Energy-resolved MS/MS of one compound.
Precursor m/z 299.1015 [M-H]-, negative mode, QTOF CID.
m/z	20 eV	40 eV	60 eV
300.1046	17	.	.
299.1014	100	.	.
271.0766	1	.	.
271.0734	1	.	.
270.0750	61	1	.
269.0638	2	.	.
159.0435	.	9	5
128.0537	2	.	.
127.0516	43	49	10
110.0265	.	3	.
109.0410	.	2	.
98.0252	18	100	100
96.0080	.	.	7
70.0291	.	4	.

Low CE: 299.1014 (C14H14F3N2O2-) most intense. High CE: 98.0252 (C4H4NO2-) most intense.
1. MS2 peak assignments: 270.0750 C13H11F3NO2-; 127.0516 C5H7N2O2-; 98.0252 C4H4NO2-
2. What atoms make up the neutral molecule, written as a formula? C14H15F3N2O2
3. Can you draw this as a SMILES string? Cc1cc(C(F)(F)F)ccc1CNC(=O)C1CNC(=O)C1
